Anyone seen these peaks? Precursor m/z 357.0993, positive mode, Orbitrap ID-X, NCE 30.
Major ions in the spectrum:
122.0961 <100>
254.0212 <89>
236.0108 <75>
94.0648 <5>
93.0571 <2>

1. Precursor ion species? [M+H]+
2. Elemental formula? C19H17ClN2O3
3. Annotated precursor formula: C19H18ClN2O3+
4. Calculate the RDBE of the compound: 12
5. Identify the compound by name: Laquinimod
6. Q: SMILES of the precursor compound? CCN(C(=O)c1c(O)c2c(Cl)cccc2n(C)c1=O)c1ccccc1
